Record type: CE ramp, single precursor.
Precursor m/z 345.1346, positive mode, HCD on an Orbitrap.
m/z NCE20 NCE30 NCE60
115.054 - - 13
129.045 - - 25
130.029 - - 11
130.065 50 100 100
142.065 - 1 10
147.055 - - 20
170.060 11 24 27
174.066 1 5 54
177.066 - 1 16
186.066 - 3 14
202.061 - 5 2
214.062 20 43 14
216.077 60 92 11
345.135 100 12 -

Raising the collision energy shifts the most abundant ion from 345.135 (C20H17N4O2+) to 130.065 (C9H8N+).
adduct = [M+H]+
formula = C20H16N4O2
class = Organoheterocyclic compounds > Diazanaphthalenes > Benzodiazines
smiles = O=C1NCc2nc3ccccc3c(=O)n2C1Cc1c[nH]c2ccccc12
name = Glyantrypine
main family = Trichocomaceae
